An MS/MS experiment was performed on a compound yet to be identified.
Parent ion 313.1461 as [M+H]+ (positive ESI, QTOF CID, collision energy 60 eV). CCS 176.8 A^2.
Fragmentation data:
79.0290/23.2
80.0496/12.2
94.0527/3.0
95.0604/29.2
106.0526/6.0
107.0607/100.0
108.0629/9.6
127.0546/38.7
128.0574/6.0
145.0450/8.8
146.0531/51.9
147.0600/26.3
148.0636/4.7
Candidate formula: C17H17FN4O. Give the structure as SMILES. O=C(NCCc1cnccn1)NC1C2Cc3cc(F)ccc3C21. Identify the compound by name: 3-{4-fluoro-1H,1aH,6H,6aH-cyclopropa[a]inden-1-yl}-1-[2-(pyrazin-2-yl)ethyl]urea.
